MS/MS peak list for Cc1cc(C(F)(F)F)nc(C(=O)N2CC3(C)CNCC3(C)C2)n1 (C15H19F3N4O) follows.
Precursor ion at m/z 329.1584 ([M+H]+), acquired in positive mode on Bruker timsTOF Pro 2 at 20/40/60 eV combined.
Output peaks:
strong (>30%): 329.1601 [C15H20F3N4O+]
medium (5-30%): 96.0816 [C6H10N+] 139.1239 [C8H15N2+] 163.0489 [C6H6F3N2+] 191.0438 [C7H6F3N2O+] 204.0752 [C8H9F3N3+] 282.1223 [C14H15F3N3+] 311.1487 [C15H18F3N4+]
